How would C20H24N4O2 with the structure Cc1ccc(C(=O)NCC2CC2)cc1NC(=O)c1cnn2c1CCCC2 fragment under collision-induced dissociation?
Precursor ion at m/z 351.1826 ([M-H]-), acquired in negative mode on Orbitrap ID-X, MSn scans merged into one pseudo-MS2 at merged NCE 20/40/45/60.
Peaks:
40.019, 0.02
41.998, 0.30
52.019, 0.04
64.019, 0.12
65.014, 0.18
66.035, 0.03
92.051, 0.04
93.046, 0.04
104.038, 0.05
106.066, 0.24
119.062, 1.00
121.077, 0.66
131.038, 0.03
132.046, 0.25
203.119, 0.51
229.098, 0.41
351.183, 0.42
